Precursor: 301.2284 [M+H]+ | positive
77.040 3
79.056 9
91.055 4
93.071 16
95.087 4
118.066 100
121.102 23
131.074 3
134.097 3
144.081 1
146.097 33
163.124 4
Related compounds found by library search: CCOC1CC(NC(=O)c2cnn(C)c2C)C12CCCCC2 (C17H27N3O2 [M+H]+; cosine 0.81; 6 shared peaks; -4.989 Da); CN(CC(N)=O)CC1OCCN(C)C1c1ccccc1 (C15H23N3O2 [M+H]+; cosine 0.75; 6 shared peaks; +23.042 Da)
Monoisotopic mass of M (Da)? 300.2202
What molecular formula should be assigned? C19H28N2O
Formula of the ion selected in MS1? C19H29N2O+
Best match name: 3-cyclohexyl-N-[2-(2,3-dihydro-1H-indol-3-yl)ethyl]propanamide
Assigned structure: O=C(CCC1CCCCC1)NCCC1CNc2ccccc21
Instrument: Bruker timsTOF Pro 2
Which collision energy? 40 eV
Collision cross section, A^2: 180.5
